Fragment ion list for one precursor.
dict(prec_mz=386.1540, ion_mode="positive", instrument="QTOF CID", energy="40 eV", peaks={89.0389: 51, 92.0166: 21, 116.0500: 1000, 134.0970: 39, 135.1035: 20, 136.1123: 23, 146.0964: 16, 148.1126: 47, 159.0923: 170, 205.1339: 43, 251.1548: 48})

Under [M+H]+, neutral M equals 386.1540 - 1.0073 = 385.1467 Da.
formula_candidates=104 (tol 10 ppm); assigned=C20H23N3O3S; error=+1.8 ppm; rdbe=11
With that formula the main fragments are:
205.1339 C12H17N2O+, loss of C8H7NO2S
159.0923 C10H11N2+, loss of C10H13NO3S
148.1126 C10H14N+, loss of C10H10N2O3S
134.0970 C9H12N+, loss of C11H12N2O3S
116.0500 C8H6N+, loss of C12H18N2O3S
89.0389 C7H5+, loss of C13H19N3O3S
Fragment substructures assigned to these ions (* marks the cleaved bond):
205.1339 *N(C)CC(=O)Nc1c(C)cc(C)cc1C
134.0970 *Nc1c(C)cc(C)cc1C
116.0500 *Cc1ccc(C#N)cc1
89.0389 *Cc1ccc(*)cc1
Structure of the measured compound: 2-[N-methyl(4-cyanophenyl)methanesulfonamido]-N-(2,4,6-trimethylphenyl)acetamide, C20H23N3O3S, c1cc(CS(=O)(=O)N(C)CC(=O)Nc2c(C)cc(C)cc2C)ccc1C#N.
